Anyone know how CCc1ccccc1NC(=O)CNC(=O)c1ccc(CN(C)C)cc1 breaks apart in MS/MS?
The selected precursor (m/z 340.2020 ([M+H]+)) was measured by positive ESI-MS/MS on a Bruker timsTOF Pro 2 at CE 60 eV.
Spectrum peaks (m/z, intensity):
M/Z = 77.0383,89.0388,90.0467,91.0544,102.0466,103.0542,105.0339,105.0703,106.0656,107.0496,118.0417,118.0656,119.0491,120.0812,128.0500,129.0577,130.0655,132.0819,146.0601,160.0762
norm. int. = 157,212,892,839,71,126,93,73,380,86,1000,174,470,705,151,169,119,75,190,58
assignment = C6H5+,C7H5+,C7H6+,C7H7+,C8H6+,C8H7+,C7H5O+,C8H9+,C7H8N+,C7H7O+,-,C8H8N+,C8H7O+,C8H10N+,C9H6N+,C9H7N+,C9H8N+,C9H10N+,C9H8NO+,C10H10NO+
Ion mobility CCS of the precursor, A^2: 203.3
